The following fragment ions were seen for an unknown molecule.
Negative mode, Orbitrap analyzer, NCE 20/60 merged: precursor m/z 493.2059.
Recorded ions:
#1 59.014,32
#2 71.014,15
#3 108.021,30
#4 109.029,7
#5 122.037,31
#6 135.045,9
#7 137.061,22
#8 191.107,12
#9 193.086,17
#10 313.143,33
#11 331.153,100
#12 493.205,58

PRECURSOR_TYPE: [M-H]-. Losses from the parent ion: C6H10O5 (an anhydrohexose) to 331.153, C6H12O6 (a hexose) to 313.143. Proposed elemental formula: C25H34O10. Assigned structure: OCC1OC(OC(CCCCc2ccc(O)c(O)c2)CCc2ccc(O)c(O)c2)C(O)C(O)C1O. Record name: Rubranoside A. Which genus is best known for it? Alnus.
